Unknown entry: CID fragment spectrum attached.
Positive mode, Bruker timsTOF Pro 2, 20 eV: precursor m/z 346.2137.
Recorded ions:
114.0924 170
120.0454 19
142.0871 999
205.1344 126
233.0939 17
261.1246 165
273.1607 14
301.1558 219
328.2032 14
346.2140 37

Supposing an [M+H]+ ion, M works out to 346.2137 - 1.0073 = 345.2064 Da.
Filtering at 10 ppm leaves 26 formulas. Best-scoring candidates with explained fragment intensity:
C16H28FN3O4 +0.1 ppm, 58%
C19H27N3O3 +3.4 ppm, 88%
C13H28N7O2P +6.4 ppm, 66%
C12H24FN9O2 +7.9 ppm, 65%
Fragment-based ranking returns C19H27N3O3; error = +3.4 ppm, RDBE = 8.
Breaking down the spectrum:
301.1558 C17H21N2O3+, loss of dimethylamine or ethylamine (C2H7N)
261.1246 C14H17N2O3+, loss of C5H11N
205.1344 C12H17N2O+, loss of C7H11NO2
142.0871 C7H12NO2+, loss of C12H16N2O
114.0924 C6H12NO+, loss of C13H16N2O2
Rough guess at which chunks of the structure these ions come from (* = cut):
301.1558 *C(=O)CCCC(=O)Nc1ccc(C(=O)NC2CCCC2)cc1
261.1246 *C(=O)c1ccc(NC(=O)CCCC(=O)NCC)cc1
205.1344 *Nc1ccc(C(=O)NC2CCCC2)cc1
142.0871 *C(=O)CCCC(=O)NCC
This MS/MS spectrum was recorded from CCNC(=O)CCCC(=O)Nc1ccc(C(=O)NC2CCCC2)cc1, which has the formula C19H27N3O3.
